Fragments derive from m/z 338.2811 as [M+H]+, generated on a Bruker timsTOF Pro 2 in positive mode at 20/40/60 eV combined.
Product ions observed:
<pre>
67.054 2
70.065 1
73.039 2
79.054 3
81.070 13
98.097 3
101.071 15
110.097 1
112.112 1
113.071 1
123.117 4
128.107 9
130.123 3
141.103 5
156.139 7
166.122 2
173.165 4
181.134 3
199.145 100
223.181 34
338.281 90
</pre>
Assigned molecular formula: C19H35N3O2. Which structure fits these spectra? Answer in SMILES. CC1CN(CCCNC(=O)NCC2CCCC3(CC3)C2)CC(C)O1.
